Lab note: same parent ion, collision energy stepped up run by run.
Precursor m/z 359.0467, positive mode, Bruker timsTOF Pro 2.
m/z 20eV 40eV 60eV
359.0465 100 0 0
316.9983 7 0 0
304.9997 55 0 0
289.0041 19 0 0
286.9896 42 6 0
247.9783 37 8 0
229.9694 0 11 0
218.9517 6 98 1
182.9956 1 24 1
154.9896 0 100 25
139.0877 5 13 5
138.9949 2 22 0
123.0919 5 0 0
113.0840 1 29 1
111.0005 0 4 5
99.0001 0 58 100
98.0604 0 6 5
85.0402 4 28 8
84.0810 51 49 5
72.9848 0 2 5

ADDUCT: [M+H]+
FRAGMENTS: 304.9997 C10H10ClN2O5S+; 289.0041 C10H10ClN2O4S+; 286.9896 C10H8ClN2O4S+; 247.9783 C8H7ClNO4S+; 229.9694 C8H5ClNO3S+; 218.9517 C7H4ClO4S+; 154.9896 C7H4ClO2+; 139.0877 C7H11N2O+
FORMULA: C14H15ClN2O5S
SMILES: O=C(O)c1ccc(S(=O)(=O)N2CC(=O)N(CC3CC3)C2)c(Cl)c1
